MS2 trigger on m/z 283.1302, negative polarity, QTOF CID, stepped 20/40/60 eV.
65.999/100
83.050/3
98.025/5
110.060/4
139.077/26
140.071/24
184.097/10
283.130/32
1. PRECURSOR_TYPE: [M-H]-
2. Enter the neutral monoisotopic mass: 284.1372
3. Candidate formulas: C13H20N2O5 (+0.9 ppm), C11H25O6P (-4.9 ppm), C12H23F2O3P (+7.7 ppm); 23 CHNOPSFCl formulas within 10 ppm
4. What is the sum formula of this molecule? C13H20N2O5
5. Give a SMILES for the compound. COc1cc(C(=O)NC(CCO)C2CCOCC2)on1
